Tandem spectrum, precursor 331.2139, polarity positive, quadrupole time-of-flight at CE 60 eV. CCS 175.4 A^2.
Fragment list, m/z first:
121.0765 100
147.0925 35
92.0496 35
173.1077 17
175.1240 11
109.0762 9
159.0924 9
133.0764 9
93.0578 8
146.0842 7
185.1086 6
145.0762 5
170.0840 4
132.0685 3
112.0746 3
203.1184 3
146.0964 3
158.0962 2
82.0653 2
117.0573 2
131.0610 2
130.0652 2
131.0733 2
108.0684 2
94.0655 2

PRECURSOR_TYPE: [M+H]+
MONOISOTOPIC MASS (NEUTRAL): 330.2056
What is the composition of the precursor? C18H27N4O2+
Fragment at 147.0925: C9H11N2+
Which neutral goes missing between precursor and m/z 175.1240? C7H12N2O2
MolecularFormula: C18H26N4O2
What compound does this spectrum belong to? (3S,4S)-4-methyl-1-[1-(5-methylpyridin-2-yl)piperidine-4-carbonyl]pyrrolidine-3-carboxamide
Elucidated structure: C1CN(c2ccc(C)cn2)CCC1C(=O)N1CC(C)C(C(N)=O)C1
